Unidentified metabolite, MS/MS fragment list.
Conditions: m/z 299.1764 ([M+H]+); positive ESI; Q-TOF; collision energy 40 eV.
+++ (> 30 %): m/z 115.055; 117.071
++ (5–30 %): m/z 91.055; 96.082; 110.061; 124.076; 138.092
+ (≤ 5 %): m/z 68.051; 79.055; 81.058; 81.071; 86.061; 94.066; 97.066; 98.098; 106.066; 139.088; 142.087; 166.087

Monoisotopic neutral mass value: 298.1681. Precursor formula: C18H23N2O2+. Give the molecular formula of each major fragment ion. 138.092 C8H12NO+; 117.071 C9H9+; 115.055 C9H7+; 110.061 C6H8NO+; 91.055 C7H7+. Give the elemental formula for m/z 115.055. C9H7+. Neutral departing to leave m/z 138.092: C10H11NO. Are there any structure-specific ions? 91.055 = benzyl/tropylium. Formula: C18H22N2O2. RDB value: 9. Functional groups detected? amide, benzene ring. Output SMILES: Cc1noc(C)c1CC(C)C(=O)NC1Cc2ccccc2C1.
